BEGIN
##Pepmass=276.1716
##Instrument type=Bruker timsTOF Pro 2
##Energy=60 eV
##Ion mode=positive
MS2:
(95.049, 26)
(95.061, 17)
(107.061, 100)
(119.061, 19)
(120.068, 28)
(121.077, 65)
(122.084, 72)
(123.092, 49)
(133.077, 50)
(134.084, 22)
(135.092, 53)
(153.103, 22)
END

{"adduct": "[M+H]+", "candidate_formulas": "C8H21N9S (+0.9 ppm), C13H26NO3P (-2.6 ppm), C15H21N3O2 (+3.4 ppm); 10 CHNOPSFCl formulas within 10 ppm", "formula": "C15H21N3O2", "fragments": "135.092 C8H11N2+; 133.077 C8H9N2+; 123.092 C7H11N2+; 122.084 C7H10N2+; 121.077 C7H9N2+; 120.068 C7H8N2+; 107.061 C6H7N2+; 95.049 C6H7O+", "smiles": "O=C(C=C1CCC1)NCC1CCOC1c1nccn1C", "name": "2-cyclobutylidene-N-{[(2R,3S)-2-(1-methyl-1H-imidazol-2-yl)oxolan-3-yl]methyl}acetamide"}
